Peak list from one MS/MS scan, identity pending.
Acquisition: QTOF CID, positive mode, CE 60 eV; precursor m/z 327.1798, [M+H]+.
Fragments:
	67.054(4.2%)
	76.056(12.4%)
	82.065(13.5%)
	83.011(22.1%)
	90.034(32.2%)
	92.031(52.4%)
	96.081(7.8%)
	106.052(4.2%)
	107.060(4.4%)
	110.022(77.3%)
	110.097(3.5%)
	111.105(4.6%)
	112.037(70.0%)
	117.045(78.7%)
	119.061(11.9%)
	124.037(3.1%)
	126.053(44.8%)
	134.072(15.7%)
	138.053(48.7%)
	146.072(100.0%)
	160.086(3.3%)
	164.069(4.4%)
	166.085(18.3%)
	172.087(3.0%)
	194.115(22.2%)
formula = C16H21F3N4
smiles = Cc1ccc(NCCC2CCN(CC(F)(F)F)CC2)nc1C#N
